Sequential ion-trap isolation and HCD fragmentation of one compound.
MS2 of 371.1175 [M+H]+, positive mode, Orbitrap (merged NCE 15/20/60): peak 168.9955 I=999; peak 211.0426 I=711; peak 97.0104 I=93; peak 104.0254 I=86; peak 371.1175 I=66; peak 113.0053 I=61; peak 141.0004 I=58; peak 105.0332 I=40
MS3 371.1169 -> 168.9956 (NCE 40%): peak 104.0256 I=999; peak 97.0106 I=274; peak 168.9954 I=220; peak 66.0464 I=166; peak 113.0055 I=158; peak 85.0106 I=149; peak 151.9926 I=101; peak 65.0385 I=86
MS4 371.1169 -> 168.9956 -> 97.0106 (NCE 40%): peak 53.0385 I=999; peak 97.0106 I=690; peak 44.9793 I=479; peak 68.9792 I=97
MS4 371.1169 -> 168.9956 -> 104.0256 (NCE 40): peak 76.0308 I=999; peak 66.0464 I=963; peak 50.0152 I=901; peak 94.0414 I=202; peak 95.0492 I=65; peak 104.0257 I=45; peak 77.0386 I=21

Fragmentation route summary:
C18H19N4O3S+ -(C11H14N4)-> C7H5O3S+ -(C2O3)-> C5H5S+
C18H19N4O3S+ -(C11H14N4)-> C7H5O3S+ -(HO2S)-> C7H4O+
What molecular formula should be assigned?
C18H18N4O3S
Propose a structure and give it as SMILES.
O=S(=O)(c1ccccc1C(=O)Nc1cccc(-c2ncn[nH]2)c1)C(C)C
